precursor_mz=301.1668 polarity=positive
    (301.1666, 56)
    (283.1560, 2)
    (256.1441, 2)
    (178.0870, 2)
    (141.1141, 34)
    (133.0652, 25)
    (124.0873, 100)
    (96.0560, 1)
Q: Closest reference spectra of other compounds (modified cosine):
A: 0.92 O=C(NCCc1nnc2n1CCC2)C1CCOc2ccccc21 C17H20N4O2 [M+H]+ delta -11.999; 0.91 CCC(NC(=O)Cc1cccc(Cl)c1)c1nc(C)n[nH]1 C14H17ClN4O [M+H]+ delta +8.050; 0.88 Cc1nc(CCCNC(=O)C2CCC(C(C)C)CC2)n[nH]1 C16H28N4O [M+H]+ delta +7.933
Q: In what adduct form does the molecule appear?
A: [M+H]+
Q: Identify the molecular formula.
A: C16H20N4O2
Q: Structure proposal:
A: CCC(NC(=O)C1CCOc2ccccc21)c1nc(C)n[nH]1
Q: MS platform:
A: Bruker timsTOF Pro 2
Q: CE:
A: 20 eV
Q: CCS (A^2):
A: 172.2
